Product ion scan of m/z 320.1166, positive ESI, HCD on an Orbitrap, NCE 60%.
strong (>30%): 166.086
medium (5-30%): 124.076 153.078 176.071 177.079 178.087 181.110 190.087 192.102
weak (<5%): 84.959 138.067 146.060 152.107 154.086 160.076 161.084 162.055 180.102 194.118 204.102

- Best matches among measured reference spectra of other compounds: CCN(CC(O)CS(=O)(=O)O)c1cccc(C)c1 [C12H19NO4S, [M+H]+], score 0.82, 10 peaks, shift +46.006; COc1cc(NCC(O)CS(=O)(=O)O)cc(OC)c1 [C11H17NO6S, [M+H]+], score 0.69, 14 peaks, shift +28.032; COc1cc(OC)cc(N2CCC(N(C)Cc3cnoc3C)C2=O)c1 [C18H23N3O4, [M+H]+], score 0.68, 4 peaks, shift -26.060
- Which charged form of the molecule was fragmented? [M+H]+
- Which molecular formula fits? C13H21NO6S
- Exercise: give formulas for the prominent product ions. 192.102 C11H14NO2+; 190.087 C11H12NO2+; 166.086 C9H12NO2+
- Suggested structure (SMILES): CCN(CC(O)CS(=O)(=O)O)c1cc(OC)cc(OC)c1
- Title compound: DAOS
